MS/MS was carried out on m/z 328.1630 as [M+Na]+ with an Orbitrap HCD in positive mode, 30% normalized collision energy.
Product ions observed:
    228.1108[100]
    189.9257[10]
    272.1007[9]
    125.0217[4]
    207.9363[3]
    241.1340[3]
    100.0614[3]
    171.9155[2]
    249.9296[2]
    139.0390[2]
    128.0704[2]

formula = C16H23N3O3
fragments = 272.1007 C12H15N3NaO3+, 228.1108 C11H15N3NaO+
smiles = CC(C)(C)OC(=O)N1CC(Cn2nc(C3CC3)ccc2=O)C1
